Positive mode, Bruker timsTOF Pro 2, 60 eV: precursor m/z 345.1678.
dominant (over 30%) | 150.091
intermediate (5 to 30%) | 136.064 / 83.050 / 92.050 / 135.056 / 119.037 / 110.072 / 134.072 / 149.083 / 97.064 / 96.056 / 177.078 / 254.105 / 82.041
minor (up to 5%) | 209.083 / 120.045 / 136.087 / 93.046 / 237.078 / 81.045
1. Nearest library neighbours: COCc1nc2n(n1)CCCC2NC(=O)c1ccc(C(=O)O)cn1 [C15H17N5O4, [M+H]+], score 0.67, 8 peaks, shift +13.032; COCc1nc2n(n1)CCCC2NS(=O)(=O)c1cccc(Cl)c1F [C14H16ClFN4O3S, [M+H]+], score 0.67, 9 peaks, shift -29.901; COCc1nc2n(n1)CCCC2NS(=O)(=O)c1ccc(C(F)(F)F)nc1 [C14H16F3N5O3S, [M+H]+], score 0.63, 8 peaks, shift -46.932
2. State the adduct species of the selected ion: [M+H]+
3. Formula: C16H20N6O3
4. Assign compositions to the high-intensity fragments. 177.078 C8H9N4O+; 149.083 C7H9N4+; 135.056 C7H7N2O+; 134.072 C7H8N3+; 110.072 C5H8N3+; 96.056 C4H6N3+; 92.050 C6H6N+; 83.050 C5H7O+
5. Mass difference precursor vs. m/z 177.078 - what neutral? C8H12N2O2
6. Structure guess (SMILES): COCc1nc2n(n1)CCCC2NC(=O)c1cc(C)c(C(N)=O)cn1
